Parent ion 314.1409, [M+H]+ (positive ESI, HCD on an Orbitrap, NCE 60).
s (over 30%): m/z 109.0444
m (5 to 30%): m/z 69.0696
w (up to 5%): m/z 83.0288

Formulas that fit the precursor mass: C16H16FN5O (-0.8 ppm), C10H24ClN5O2S (-1.0 ppm), C8H18ClF2N9 (-1.8 ppm), C11H19N7O2S (+4.9 ppm); 18 CHNOPSFCl formulas within 5 ppm. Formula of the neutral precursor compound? C16H16FN5O. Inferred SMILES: c1(C2CCCC2)nc(-c2cn(Cc3cccc(F)c3)nn2)no1. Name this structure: 5-CYCLOPENTYL-3-{1-[(3-FLUOROPHENYL)METHYL]-1H-1,2,3-TRIAZOL-4-YL}-1,2,4-OXADIAZOLE.
